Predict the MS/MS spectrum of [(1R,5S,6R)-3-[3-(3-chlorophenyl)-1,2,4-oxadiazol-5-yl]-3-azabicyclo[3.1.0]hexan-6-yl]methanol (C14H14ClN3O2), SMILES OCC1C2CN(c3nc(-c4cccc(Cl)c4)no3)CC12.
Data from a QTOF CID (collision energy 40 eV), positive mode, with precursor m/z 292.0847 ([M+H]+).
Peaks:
67.0543, 21 [C5H7+]
69.0704, 8 [C5H9+]
77.0388, 89 [C6H5+]
79.0544, 100 [C6H7+]
96.0441, 7 [C5H6NO+]
110.9999, 18 [C6H4Cl+]
118.0529, 7 [C7H6N2+]
153.0221, 17 [C7H6ClN2+]
Ion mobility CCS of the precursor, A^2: 170.6
